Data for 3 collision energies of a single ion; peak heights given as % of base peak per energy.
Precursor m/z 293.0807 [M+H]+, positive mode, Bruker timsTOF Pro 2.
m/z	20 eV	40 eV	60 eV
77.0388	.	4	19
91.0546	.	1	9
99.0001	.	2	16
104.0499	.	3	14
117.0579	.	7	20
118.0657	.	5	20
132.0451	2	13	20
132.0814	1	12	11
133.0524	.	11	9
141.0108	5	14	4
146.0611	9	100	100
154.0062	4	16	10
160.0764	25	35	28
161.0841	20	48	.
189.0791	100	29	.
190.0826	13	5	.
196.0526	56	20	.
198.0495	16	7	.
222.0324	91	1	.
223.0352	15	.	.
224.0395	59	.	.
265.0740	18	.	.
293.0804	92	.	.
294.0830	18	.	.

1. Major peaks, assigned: 222.0324 C11H9ClNO2+, 196.0526 C10H11ClNO+, 160.0764 C10H10NO+, 154.0062 C7H5ClNO+, 146.0611 C9H8NO+, 141.0108 C7H6ClO+, 132.0814 C9H10N+, 132.0451 C8H6NO+
2. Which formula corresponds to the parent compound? C13H13ClN4O2
3. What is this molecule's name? 1-(8-chloro-2-methyl-3,4-dihydro-2H-1,4-benzoxazin-4-yl)-2-(1H-1,2,3-triazol-1-yl)ethan-1-one
4. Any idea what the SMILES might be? CC1CN(C(=O)Cn2ccnn2)c2cccc(Cl)c2O1
